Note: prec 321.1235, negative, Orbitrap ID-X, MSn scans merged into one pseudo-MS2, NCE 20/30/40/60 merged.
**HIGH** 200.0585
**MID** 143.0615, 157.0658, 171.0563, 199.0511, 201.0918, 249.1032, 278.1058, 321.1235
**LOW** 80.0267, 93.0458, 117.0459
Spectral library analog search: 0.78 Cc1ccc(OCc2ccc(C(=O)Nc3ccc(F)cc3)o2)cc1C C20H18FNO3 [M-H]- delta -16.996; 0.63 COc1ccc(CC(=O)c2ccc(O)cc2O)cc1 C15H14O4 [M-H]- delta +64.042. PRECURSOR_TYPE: [M-H]-. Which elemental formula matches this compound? C19H18N2O3. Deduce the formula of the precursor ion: C19H17N2O3-. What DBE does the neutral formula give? 12. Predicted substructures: amide, benzene ring, pyridine, furan. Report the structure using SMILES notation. Cc1ccc(C)c(OCc2ccc(C(=O)Nc3ccncc3)o2)c1. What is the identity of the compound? 5-[(2,5-dimethylphenoxy)methyl]-N-(4-pyridinyl)-2-furamide.
